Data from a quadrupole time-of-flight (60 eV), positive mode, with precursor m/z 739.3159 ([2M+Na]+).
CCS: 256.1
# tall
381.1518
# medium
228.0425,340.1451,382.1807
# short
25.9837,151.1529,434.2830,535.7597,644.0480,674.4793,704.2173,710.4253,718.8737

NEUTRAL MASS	358.1641
FORMULA	C18H22N4O4
SMILES	COc1ncccc1C(=O)N1CCCCC1c1nnc(C2CCCO2)o1
